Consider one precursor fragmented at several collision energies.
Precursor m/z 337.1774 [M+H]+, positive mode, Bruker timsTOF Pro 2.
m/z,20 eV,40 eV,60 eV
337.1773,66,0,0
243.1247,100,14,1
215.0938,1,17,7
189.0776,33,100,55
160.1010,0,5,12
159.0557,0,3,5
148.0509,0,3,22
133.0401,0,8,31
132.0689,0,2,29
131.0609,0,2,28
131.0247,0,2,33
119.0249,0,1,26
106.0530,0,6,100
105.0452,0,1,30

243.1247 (C13H15N4O+) dominates at low energy and 106.0530 (C6H6N2+) at high energy.
{"fragments": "243.1247 C13H15N4O+, 215.0938 C11H11N4O+, 189.0776 C9H9N4O+, 160.1010 C10H12N2+, 148.0509 C7H6N3O+, 132.0689 C8H8N2+, 131.0609 C8H7N2+, 131.0247 C7H3N2O+", "formula": "C18H20N6O", "smiles": "Cc1noc(-c2cccnc2N2CCC(Nc3cccnc3)CC2)n1", "name": "N-{1-[3-(3-methyl-1,2,4-oxadiazol-5-yl)pyridin-2-yl]piperidin-4-yl}pyridin-3-amine"}
